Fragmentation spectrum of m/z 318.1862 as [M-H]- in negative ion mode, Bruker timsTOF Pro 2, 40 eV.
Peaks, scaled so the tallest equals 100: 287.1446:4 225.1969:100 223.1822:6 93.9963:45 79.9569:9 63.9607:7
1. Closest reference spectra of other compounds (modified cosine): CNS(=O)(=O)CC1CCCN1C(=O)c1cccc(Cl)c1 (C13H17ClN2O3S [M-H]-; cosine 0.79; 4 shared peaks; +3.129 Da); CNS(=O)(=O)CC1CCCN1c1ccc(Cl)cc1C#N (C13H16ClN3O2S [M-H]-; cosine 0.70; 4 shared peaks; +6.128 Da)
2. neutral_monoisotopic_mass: 319.1930
3. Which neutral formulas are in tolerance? C14H27ClFN5 (-1.3 ppm), C14H29N3O3S (+1.6 ppm), C9H24F3N7O2 (-2.8 ppm), C19H26FNO2 (-4.0 ppm), C15H22FN7 (+4.4 ppm); 14 CHNOPSFCl formulas within 10 ppm
4. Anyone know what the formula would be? C14H29N3O3S
5. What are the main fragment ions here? 225.1969 C13H25N2O-, 93.9963 CH4NO2S-, 79.9569 O3S-
6. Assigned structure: CCC(C)(C)C1CCC(NC(=O)CNS(=O)(=O)NC)CC1
